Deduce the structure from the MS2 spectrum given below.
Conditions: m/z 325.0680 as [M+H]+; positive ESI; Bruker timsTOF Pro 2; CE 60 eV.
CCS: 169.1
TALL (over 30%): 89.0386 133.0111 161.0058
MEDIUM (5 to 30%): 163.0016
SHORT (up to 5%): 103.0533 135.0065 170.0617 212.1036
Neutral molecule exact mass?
324.0602
What's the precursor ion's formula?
C14H17N2O3S2+
Which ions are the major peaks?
161.0058 C9H5OS+; 133.0111 C8H5S+
Can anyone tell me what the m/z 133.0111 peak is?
C8H5S+
Precursor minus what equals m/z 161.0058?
C5H12N2O2S
Deduce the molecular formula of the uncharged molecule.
C14H16N2O3S2
Rings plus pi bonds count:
8
Which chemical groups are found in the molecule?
amide, sulfonamide, benzene ring, pyrrolidine, thiophene
Structure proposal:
NS(=O)(=O)CC1CCN(C(=O)c2cc3ccccc3s2)C1
